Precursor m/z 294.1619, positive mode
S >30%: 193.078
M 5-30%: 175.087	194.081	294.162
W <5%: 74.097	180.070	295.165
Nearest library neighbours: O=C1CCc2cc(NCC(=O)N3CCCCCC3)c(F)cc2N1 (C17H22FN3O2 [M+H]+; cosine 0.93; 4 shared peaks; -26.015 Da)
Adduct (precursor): [M+H]+
Deduce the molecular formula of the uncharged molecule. C15H20FN3O2
Annotated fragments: 193.078 C10H10FN2O+; 175.087 C10H11N2O+
Loss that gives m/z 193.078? C5H11NO
Rings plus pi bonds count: 7
What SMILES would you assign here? CCC(C)NC(=O)CNc1cc2c(cc1F)NC(=O)CC2
Exam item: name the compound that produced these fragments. N-(butan-2-yl)-2-[(7-fluoro-2-oxo-1,2,3,4-tetrahydroquinolin-6-yl)amino]acetamide
MS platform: Bruker timsTOF Pro 2
Collision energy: 20 eV
Collision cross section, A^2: 176.3
